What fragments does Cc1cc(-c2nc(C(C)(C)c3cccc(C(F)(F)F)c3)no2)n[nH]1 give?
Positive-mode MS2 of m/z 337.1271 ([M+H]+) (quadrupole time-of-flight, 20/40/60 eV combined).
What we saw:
109.0419 (rel. int. 39)
145.0264 (rel. int. 5) C7H4F3+
159.0423 (rel. int. 100)
172.0373 (rel. int. 7)
187.0736 (rel. int. 73) C10H10F3+
212.0688 (rel. int. 23)
317.1213 (rel. int. 6) C16H15F2N4O+
337.1271 (rel. int. 11) C16H16F3N4O+
Collision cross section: 176.7
